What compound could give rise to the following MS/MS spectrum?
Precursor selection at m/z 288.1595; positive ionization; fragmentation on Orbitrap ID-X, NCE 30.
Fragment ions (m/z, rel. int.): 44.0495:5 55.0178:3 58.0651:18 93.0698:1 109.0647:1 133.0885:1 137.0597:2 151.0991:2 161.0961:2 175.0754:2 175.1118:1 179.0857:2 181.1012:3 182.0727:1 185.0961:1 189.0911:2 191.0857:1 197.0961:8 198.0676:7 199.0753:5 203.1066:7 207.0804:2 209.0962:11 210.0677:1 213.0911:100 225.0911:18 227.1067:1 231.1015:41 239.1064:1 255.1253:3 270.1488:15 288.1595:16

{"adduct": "[M+H]+", "neutral_mass": "287.1521", "precursor_ion": "C17H22NO3+", "fragments": "270.1488 C17H20NO2+, 231.1015 C14H15O3+, 225.0911 C15H13O2+, 213.0911 C14H13O2+, 58.0651 C3H8N+", "neutral_losses": "H2O (water) to 270.1488", "formula": "C17H21NO3", "rdbe": "8", "np_class": "Alkaloids > Tyrosine alkaloids", "groups": "alcohol; methoxy; tertiary amine; benzene ring", "smiles": "COc1ccc2c3c1OC1CC(O)C=CC31CCN(C)C2", "name": "galanthamine", "main_family": "Amaryllidaceae"}
